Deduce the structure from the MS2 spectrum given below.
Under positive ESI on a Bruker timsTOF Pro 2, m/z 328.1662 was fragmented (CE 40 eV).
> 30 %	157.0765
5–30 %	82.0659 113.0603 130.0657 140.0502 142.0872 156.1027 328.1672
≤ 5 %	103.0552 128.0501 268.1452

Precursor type [M+H]+; M(neutral) = 328.1662 - 1.0073 = 327.1589 Da.
Entry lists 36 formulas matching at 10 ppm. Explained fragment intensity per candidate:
C18H21N3O3 +1.9 ppm, 99%
C12H22N7O2P +5.1 ppm, 97%
C11H18FN9O2 +6.6 ppm, 96%
Given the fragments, C18H21N3O3 is the most plausible formula (+1.9 ppm; RDBE 10).
The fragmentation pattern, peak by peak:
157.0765 C10H9N2+, loss of C8H13NO3
156.1027 C8H14NO2+, loss of C10H8N2O
142.0872 C7H12NO2+, loss of C11H10N2O
113.0603 C6H9O2+, loss of C12H13N3O
82.0659 C5H8N+, loss of C13H14N2O3
Fragments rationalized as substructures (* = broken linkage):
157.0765 *Cn1ccc(-c2ccccc2)n1
156.1027 *CC(=O)N1CCC(C(*)=O)CC1
142.0872 *N1CCC(C(=O)OC)CC1
82.0659 *C1CCN(*)CC1
Note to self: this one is COC(=O)C1CCN(C(=O)Cn2ccc(-c3ccccc3)n2)CC1, C18H21N3O3.
